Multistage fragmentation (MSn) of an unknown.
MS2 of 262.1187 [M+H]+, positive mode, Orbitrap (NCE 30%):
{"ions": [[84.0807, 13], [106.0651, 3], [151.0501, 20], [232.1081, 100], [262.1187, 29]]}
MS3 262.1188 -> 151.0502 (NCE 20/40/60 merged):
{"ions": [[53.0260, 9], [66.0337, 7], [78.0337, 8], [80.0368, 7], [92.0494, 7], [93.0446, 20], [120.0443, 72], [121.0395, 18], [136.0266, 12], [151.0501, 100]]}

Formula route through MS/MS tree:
C13H16N3O3+ -(C6H9NO)-> C7H7N2O2+
Elemental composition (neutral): C13H15N3O3. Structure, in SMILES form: CCC1(c2nc(-c3ccncc3OC)no2)COC1.
